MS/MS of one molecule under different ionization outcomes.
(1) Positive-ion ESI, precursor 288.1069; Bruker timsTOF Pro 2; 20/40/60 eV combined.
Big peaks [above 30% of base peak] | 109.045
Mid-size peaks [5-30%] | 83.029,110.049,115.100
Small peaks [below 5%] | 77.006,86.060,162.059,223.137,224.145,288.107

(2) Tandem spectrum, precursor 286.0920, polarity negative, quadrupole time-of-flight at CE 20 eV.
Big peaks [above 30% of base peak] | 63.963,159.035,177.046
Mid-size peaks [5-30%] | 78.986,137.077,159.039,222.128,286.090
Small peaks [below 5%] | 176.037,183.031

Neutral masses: 287.0996 from 288.1069 as [M+H]+, 287.0993 from 286.0920 as [M-H]-.
{"formula": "C13H18FNO3S", "fragments": "from the [M+H]+ precursor, 162.059 C6H12NO2S+; 115.100 C6H13NO+; 109.045 C7H6F+; 86.060 C4H8NO+; 77.006 C2H5OS+", "smiles": "CCCNC(=O)C(C)S(=O)(=O)Cc1cccc(F)c1"}
